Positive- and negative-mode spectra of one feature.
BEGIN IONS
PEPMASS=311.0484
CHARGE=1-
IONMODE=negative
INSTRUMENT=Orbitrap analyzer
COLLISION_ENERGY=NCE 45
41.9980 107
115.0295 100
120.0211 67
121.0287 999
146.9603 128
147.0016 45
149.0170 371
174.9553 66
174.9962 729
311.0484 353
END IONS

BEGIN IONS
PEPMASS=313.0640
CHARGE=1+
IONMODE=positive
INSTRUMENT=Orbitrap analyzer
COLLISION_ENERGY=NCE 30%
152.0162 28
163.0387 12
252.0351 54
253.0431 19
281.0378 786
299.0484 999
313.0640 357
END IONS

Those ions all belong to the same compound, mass 312.0557 from 311.0484 as [M-H]-, 312.0567 from 313.0640 as [M+H]+.
Give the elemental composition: C16H12N2O3S
Main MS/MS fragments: from the [M+H]+ precursor, 299.0484 C15H11N2O3S+, 281.0378 C15H9N2O2S+, 252.0351 C14H8N2OS+
Enter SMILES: COC(=O)c1ccc(C(=O)Nc2ccc3scnc3c2)cc1
